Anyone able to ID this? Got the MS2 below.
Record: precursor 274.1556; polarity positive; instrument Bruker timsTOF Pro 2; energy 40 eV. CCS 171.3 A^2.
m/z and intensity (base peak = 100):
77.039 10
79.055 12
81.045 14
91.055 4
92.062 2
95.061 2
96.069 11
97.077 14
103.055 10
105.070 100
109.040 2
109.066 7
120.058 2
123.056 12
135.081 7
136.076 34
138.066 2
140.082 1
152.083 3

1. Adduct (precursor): [M+H]+
2. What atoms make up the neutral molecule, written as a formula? C15H19N3O2
3. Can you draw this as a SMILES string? COc1c(C)cccc1CNC(=O)c1cc(C)nn1C
